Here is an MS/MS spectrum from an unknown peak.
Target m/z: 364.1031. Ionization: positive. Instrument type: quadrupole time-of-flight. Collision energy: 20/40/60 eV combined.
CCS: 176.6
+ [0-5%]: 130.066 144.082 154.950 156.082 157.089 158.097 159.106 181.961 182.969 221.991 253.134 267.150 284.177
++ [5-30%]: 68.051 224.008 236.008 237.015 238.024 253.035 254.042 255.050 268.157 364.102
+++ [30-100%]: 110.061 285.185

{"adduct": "[M+H]+", "precursor_ion": "C17H23BrN3O+", "neutral_losses": "Br (a bromine radical) to 285.185", "formula": "C17H22BrN3O", "smiles": "Cc1noc(C)c1CNCC1CCN(c2ccc(Br)cc2)C1"}
